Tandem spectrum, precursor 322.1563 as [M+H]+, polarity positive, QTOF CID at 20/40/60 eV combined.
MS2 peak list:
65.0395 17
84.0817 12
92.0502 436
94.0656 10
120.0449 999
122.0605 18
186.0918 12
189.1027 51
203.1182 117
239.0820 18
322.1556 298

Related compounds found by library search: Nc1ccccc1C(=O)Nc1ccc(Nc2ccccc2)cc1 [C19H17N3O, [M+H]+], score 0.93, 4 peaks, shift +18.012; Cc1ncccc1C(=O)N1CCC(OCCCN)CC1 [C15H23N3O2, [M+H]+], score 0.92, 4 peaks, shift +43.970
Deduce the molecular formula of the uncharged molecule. C19H19N3O2
Precursor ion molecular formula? C19H20N3O2+
Assign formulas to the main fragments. 203.1182 C12H15N2O+, 189.1027 C11H13N2O+, 120.0449 C7H6NO+, 92.0502 C6H6N+
Proposed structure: C1CCCN(C(=O)c2ccc(C)nc2)C1c1nc2ccccc2o1
